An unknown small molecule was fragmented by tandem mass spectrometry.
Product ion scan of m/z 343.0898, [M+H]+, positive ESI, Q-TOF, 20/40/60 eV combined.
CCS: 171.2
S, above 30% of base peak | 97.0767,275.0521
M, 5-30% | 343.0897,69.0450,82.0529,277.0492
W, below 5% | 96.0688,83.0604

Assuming [M+H]+, subtracting the adduct gives 343.0898 - 1.0073 = 342.0825 Da for the neutral.
Elemental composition C13H18N4O3S2 (+1.4 ppm, RDBE 7), picked from 105 formulas within 10 ppm.
Fragment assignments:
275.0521 C10H15N2O3S2+, loss of C3H4N2
97.0767 C5H9N2+, loss of C8H10N2O3S2
82.0529 C4H6N2+, loss of C9H13N2O3S2
69.0450 C3H5N2+, loss of C10H14N2O3S2
Cleavage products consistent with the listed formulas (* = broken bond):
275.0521 *C1CN(S(=O)(=O)c2sccc2OC)CCN1C
97.0767 *C1CN(*)CCN1C
82.0529 *C(*)c1ncc[nH]1
69.0450 *c1ncc[nH]1
Solution: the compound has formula C13H18N4O3S2 and SMILES COc1ccsc1S(=O)(=O)N1CCN(C)C(c2ncc[nH]2)C1.
